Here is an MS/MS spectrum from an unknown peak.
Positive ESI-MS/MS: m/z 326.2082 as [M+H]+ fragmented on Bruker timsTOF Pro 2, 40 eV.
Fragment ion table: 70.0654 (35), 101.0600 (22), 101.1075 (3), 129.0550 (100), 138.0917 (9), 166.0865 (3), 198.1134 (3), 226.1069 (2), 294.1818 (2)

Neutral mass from [M+H]+: 326.2082 - 1.0073 = 325.2009 Da.
Formula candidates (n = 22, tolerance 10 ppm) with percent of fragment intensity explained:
C9H27N9O2S +0.3 ppm, 94%
C16H27N3O4 +2.4 ppm, 100%
C10H28N7O3P +5.5 ppm, 92%
C9H24FN9O3 +7.1 ppm, 92%
C14H26F3N3O2 +9.9 ppm, 92%
Fragment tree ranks C16H27N3O4 first (+2.4 ppm, RDBE 5).
Interpreting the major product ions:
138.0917 C8H12NO+, loss of C8H16N2O3
129.0550 C6H9O3+, loss of C10H19N3O
101.0600 C5H9O2+, loss of C11H19N3O2
70.0654 C4H8N+, loss of C12H20N2O4; pyrrolinium (proline/pyrrolidine immonium)
The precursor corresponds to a C16H27N3O4 species with structure COC(=O)CC(C)C(=O)N1CCCC1C(=O)N1CCN(C)CC1.
Stereochemistry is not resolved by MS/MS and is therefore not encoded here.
